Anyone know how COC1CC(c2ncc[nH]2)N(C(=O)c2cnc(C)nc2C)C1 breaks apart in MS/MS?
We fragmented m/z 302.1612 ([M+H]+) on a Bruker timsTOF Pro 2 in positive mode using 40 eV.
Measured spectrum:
69.045|20
78.034|37
80.050|76
94.029|31
95.061|80
107.061|224
119.061|735
135.056|999
